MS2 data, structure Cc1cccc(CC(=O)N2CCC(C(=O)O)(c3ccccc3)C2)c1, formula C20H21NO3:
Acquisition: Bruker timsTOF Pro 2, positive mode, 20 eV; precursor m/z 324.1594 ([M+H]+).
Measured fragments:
strong (>30%): 324.160 192.103 146.097
medium (5-30%): 278.155 105.071
CCS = 180.4
